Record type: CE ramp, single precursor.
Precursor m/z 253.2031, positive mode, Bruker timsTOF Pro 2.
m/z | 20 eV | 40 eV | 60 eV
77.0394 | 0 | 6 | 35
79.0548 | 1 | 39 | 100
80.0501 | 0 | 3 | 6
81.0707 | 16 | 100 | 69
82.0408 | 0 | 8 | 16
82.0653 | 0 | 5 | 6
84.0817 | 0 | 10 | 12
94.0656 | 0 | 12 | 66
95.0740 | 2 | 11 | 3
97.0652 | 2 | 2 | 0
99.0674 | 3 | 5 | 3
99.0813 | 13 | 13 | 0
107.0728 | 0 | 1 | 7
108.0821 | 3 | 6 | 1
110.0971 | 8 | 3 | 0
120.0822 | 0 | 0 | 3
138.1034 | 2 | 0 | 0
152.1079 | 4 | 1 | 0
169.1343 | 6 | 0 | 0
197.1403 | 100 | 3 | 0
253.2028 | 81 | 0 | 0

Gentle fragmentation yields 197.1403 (C9H17N4O+) as the main ion, while stronger fragmentation makes 79.0548 (C6H7+) the main ion.
1. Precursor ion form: [M+H]+
2. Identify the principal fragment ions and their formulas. 197.1403 C9H17N4O+; 99.0813 C6H11O+; 95.0740 C6H9N+; 94.0656 C6H8N+; 84.0817 C5H10N+; 82.0408 C3H4N3+; 81.0707 C6H9+; 79.0548 C6H7+
3. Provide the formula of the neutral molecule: C13H24N4O
4. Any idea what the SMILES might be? CC(C)(C)n1cc(CNC2CCCOCC2)nn1
